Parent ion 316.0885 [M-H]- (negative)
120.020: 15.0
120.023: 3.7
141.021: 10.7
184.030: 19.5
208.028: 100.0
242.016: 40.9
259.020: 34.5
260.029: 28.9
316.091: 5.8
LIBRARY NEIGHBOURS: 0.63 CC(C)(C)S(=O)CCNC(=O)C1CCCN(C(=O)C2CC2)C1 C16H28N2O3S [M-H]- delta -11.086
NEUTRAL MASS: 317.0965
CANDIDATE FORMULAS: C12H22Cl2FNO3 (-0.9 ppm), C13H20ClN3O2S (-2.2 ppm), C10H20FNO7S (+4.2 ppm), C11H11N9O3 (-8.5 ppm); 55 CHNOPSFCl formulas within 10 ppm
FORMULA: C13H20ClN3O2S
SMILES: CC(C)(C)S(=O)CCNC(=O)c1[nH]nc(C2CC2)c1Cl
INSTRUMENT: Bruker timsTOF Pro 2
COLLISION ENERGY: 20/40/60 eV combined
CCS: 178.6
